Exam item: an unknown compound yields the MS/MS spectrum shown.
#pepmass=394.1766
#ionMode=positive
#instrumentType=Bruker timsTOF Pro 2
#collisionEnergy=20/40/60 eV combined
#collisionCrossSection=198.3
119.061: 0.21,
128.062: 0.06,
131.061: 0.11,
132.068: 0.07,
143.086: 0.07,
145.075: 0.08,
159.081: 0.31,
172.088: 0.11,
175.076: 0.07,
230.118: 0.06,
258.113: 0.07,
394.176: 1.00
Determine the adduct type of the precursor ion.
[M+H]+
What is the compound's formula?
C22H23N3O4
SMILES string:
c1(C)ccc2c(CN3CCN(c4ccccc4[N+](=O)[O-])CC3)cc(=O)oc2c1C
